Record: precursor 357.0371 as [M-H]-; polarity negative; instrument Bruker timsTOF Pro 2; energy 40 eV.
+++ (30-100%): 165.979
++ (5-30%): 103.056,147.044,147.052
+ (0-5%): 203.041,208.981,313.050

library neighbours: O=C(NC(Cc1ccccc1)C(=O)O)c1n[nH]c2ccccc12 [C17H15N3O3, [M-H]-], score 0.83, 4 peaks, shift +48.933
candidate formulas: C17H14N2O3S2 (-0.6 ppm), C11H16ClF5O3S (+4.2 ppm), C9H13ClF2N6O3S (+4.8 ppm), C13H10N8OS2 (+6.9 ppm); 157 CHNOPSFCl formulas within 10 ppm
formula: C17H14N2O3S2
smiles: O=C(O)CC(NC(=O)c1cnc(-c2ccsc2)s1)c1ccccc1
name: 3-phenyl-3-{[2-(thiophen-3-yl)-1,3-thiazol-5-yl]formamido}propanoic acid
